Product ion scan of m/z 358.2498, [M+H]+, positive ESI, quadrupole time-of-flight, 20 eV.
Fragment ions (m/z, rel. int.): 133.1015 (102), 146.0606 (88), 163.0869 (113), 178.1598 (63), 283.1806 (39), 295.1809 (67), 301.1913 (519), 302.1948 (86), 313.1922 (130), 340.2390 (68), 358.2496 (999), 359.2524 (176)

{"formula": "C21H31N3O2", "groups": "amide, alcohol, tertiary amine, pyridine", "smiles": "C1(C(C)C)N(CC)CC12CC(O)C(NC(=O)c1cccnc1C1CC1)C2"}
